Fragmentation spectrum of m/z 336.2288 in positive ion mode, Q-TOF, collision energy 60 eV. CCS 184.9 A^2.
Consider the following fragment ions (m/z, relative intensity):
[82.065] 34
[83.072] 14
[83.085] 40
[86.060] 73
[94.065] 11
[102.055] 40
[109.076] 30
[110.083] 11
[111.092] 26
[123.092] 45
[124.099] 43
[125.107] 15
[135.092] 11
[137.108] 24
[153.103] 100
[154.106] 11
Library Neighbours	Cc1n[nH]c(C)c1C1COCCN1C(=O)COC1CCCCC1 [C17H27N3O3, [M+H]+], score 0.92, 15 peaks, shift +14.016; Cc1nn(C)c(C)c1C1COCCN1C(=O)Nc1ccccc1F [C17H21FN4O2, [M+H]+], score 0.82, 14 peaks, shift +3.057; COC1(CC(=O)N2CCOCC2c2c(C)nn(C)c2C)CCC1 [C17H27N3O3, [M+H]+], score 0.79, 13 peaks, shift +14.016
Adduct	[M+H]+
Neutral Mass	335.2209
Formula	C18H29N3O3
Precursor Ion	C18H30N3O3+
Smiles	Cc1nn(C)c(C)c1C1COCCN1C(=O)COC1CCCCC1
